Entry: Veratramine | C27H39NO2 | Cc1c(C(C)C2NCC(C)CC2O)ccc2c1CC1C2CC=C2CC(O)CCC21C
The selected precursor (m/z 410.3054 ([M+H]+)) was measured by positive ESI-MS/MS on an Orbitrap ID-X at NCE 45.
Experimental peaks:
84.080 (100) "C5H10N+" / 295.206 (84) "C21H27O+" / 114.091 (37) "C6H12NO+" / 142.123 (11) "C8H16NO+"
171.116 (9) "C13H15+" / 157.101 (9) "C12H13+" / 124.112 (7) "C8H14N+" / 410.306 (6) "C27H40NO2+"
85.065 (5) "C5H9O+"
